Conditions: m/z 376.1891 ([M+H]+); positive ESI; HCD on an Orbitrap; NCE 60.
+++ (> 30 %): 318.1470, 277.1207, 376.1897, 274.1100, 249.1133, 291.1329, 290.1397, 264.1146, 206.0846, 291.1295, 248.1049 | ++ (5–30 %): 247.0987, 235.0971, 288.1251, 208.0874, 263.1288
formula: C20H21N7O
smiles: CC1COCCN1c1cc(-c2ccnn2C)c2ccnc(-c3ccn[nH]3)c2n1
